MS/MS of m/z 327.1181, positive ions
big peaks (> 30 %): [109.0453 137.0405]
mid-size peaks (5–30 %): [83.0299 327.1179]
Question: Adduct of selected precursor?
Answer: [M+H]+
Question: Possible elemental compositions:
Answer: C15H19FN2O3S (+2.4 ppm), C10H20ClFN6OS (+5.0 ppm), C10H19F5N2O2S (+6.4 ppm); 65 CHNOPSFCl formulas within 10 ppm
Question: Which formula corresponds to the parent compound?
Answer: C15H19FN2O3S
Question: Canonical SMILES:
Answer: Cc1ccc(C(=O)N2CCN3CCS(=O)(=O)CC3C2)cc1F
Question: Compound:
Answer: 8-(3-fluoro-4-methylbenzoyl)-octahydro-2lambda6-pyrazino[2,1-c][1,4]thiazine-2,2-dione
Question: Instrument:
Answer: Bruker timsTOF Pro 2
Question: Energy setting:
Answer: stepped 20/40/60 eV
Question: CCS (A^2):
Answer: 178.2
